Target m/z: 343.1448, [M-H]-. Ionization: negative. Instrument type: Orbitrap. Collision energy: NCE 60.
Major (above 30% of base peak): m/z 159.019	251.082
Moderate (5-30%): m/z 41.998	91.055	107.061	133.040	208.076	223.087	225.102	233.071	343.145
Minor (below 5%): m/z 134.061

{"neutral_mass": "344.1525", "precursor_ion": "C22H19N2O2-", "fragments": "251.082 C15H11N2O2-, 225.102 C14H13N2O-, 223.087 C14H11N2O-, 208.076 C14H10NO-, 159.019 C8H3N2O2-, 133.040 C7H5N2O-, 107.061 C6H7N2-, 41.998 CNO-", "diagnostic_ions": "41.998 = cyanate", "formula": "C22H20N2O2", "rdbe": "14", "groups": "amide; benzene ring", "smiles": "Cc1ccc(C(=O)Nc2cccc(NC(=O)c3ccc(C)cc3)c2)cc1"}
